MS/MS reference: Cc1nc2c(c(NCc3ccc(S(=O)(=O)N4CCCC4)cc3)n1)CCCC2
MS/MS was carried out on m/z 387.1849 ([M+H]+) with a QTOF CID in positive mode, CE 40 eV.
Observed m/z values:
#m/z Relative
253.1580 999
387.1857 614
268.1448 155
252.1498 135
160.1125 117
318.1274 40
162.1031 25
CCS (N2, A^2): 206.1
